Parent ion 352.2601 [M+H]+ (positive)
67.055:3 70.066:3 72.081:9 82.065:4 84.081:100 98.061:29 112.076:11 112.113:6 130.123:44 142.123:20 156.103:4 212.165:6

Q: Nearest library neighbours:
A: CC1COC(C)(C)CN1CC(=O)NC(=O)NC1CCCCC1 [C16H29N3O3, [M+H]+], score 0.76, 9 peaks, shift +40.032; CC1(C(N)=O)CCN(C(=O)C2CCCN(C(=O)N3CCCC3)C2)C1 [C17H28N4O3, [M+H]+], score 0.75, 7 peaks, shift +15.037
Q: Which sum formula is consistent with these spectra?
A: C19H33N3O3
Q: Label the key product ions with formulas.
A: 212.165 C12H22NO2+; 142.123 C8H16NO+; 130.123 C7H16NO+; 112.113 C7H14N+; 112.076 C6H10NO+; 98.061 C5H8NO+; 84.081 C5H10N+; 72.081 C4H10N+
Q: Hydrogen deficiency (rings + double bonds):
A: 5
Q: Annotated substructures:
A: amide, urea, piperidine, morpholine
Q: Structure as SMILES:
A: CC1COC(C)(C)CN1C(=O)C1CCCN(C(=O)NC2CCCC2)C1
Q: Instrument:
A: Bruker timsTOF Pro 2
Q: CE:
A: 60 eV
Q: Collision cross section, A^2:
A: 192.0
